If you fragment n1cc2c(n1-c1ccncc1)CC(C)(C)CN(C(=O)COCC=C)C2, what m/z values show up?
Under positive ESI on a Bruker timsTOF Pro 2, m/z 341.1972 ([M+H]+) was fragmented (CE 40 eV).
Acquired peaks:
**tall, 30-100%** 241.1454 [C14H17N4+]	299.1508 [C16H19N4O2+]	341.1979 [C19H25N4O2+]
**medium, 5-30%** 121.0402	158.0716 [C9H8N3+]	172.0874 [C10H10N3+]	173.0949	271.1562 [C15H19N4O+]
Collision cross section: 187.6
